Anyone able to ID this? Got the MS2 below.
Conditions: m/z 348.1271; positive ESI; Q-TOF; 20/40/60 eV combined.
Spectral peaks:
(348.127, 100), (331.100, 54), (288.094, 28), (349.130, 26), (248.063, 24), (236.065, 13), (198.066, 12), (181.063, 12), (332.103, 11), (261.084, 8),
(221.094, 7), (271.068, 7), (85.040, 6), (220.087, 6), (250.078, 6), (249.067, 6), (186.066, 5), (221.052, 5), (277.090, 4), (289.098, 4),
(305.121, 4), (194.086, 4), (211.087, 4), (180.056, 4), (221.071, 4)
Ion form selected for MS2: [M+H]+. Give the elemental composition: C16H15F2N5O2. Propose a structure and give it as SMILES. N#Cc1cnc2ccc(OC(F)F)cc2c1N1CCC(NC(N)=O)C1.
